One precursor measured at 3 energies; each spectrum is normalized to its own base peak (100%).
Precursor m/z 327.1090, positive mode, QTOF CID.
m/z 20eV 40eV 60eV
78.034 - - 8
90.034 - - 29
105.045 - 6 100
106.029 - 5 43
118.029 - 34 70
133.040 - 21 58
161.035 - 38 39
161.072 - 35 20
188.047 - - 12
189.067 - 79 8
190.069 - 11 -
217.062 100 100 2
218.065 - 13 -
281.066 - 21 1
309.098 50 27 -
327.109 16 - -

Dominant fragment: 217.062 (C11H9N2O3+) at low energy, 105.045 (C6H5N2+) at high energy.
- What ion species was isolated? [M+H]+
- Annotate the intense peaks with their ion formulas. 309.098 C16H13N4O3+, 281.066 C14H9N4O3+, 217.062 C11H9N2O3+, 189.067 C10H9N2O2+, 188.047 C9H6N3O2+, 161.072 C9H9N2O+, 161.035 C8H5N2O2+, 133.040 C7H5N2O+
- Predicted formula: C16H14N4O4
- Translate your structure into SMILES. CCn1c(=O)[nH]c2cc(C(=O)Nc3cccnc3O)ccc2c1=O
